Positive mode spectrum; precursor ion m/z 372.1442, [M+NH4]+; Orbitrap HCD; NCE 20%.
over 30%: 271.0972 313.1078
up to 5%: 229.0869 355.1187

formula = C20H18O6
fragments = 313.1078 C18H17O5+; 271.0972 C16H15O4+
smiles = CC(=O)Oc1ccc(C=Cc2cc(OC(C)=O)cc(OC(C)=O)c2)cc1
name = triacetylresveratrol
